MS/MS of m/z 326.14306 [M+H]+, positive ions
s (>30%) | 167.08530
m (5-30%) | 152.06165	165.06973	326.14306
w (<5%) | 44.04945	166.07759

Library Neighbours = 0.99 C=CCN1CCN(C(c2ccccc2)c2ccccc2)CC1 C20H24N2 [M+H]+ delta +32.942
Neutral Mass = 325.1361
Candidate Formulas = C17H19N5S (-1.0 ppm), C11H18F3N5O3 (-1.2 ppm), C18H25Cl2N (-1.9 ppm); 20 CHNOPSFCl formulas within 5 ppm
Formula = C17H19N5S
Smiles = c1ccc(-c2ccc(CNCCSc3nnnn3C)cc2)cc1
Instrument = Orbitrap ID-X
Collision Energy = stepped or merged NCE 15/20/60
